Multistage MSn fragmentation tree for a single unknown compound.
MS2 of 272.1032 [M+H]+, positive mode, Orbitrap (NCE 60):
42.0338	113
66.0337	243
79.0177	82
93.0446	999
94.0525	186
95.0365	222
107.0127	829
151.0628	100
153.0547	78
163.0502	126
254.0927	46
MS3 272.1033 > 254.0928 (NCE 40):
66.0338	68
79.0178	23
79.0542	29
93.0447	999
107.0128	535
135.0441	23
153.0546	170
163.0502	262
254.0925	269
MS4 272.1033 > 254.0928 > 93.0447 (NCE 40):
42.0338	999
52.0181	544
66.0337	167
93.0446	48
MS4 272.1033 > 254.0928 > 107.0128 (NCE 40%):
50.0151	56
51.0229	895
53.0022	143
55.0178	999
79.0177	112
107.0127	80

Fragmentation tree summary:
C14H14N3O3+ -(H2O)-> C14H12N3O2+ -(C9H7NO2)-> C5H5N2+
C14H14N3O3+ -(H2O)-> C14H12N3O2+ -(C8H9N3)-> C6H3O2+
1. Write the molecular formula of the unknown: C14H13N3O3
2. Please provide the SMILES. Cc1nccc(C(=O)Nc2ccc3c(c2)OCCO3)n1
